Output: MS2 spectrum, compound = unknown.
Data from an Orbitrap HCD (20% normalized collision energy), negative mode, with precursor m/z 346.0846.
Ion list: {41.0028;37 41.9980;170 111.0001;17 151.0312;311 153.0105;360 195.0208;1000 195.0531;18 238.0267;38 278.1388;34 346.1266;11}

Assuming [M-H]-, what neutral mass results? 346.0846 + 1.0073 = 347.0919 Da.
Neutral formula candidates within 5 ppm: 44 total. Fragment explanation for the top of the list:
C16H14FN3O5 +0.4 ppm, 98%
C17H18NO5P -1.1 ppm, 98%
C18H18ClNO4 -1.6 ppm, 98%
Peak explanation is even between C18H18ClNO4 and C16H14FN3O5. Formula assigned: C18H18ClNO4 (-1.6 ppm, RDBE 10).
Peak-by-peak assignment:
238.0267 C11H9ClNO3-, loss of C7H8O
195.0208 C10H8ClO2-, loss of C8H9NO2
153.0105 C8H6ClO-, loss of C10H11NO3
151.0312 C9H8Cl-, loss of C9H9NO4
41.9980 CNO-, loss of C17H17ClO3; cyanate
Substructure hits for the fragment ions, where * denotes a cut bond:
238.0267 *C(=O)NCC(CC(=O)O)c1ccc(Cl)cc1
195.0208 *CC(CC(=O)O)c1ccc(Cl)cc1
151.0312 *CC(C*)c1ccc(Cl)cc1
The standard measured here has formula C18H18ClNO4 and structure O=C(O)CC(CNC(=O)OCc1ccccc1)c1ccc(Cl)cc1.
